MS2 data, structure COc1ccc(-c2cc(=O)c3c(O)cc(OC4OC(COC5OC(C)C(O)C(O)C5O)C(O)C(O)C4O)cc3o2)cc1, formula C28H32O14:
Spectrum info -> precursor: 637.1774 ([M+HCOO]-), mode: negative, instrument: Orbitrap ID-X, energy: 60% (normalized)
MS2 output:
268.0372, 100.0 (C15H8O5-) / 283.0607, 100.0 (C16H11O5-)
